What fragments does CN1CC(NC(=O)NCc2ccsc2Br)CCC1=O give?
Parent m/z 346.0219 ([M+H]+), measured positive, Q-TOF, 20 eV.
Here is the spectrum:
98.0603=4 = C5H8NO+
112.0764=26 = C6H10NO+
129.1030=89 = C6H13N2O+
155.0826=12 = C7H11N2O2+
174.9223=100 = C5H4BrS+
191.9486=9 = C5H7BrNS+
314.9798=20 = C11H12BrN2O2S+
346.0226=85 = C12H17BrN3O2S+
